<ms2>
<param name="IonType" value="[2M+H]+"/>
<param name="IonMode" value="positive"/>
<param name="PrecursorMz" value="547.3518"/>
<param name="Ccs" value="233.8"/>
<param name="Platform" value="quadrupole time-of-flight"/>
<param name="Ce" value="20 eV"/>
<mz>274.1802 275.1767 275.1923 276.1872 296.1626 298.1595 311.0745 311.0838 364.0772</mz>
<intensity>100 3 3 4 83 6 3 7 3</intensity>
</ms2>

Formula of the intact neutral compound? C17H23NO2
Composition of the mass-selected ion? C34H47N2O4+
Which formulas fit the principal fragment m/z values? 274.1802 C17H24NO2+
